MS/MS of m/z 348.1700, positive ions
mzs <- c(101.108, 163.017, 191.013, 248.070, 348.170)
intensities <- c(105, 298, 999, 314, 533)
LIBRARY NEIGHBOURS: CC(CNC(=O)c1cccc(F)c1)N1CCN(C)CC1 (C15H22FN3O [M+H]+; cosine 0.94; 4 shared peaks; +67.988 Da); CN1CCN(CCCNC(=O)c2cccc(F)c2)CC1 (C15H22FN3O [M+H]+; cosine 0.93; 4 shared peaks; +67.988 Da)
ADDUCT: [M+H]+
FORMULA: C16H21F4N3O
GROUPS: amide; tertiary amine; benzene ring; piperazine; trifluoromethyl; aryl fluoride
SMILES: CC(CNC(=O)c1ccc(F)c(C(F)(F)F)c1)N1CCN(C)CC1
INSTRUMENT: Bruker timsTOF Pro 2
COLLISION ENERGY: 20/40/60 eV combined
CCS: 179.0
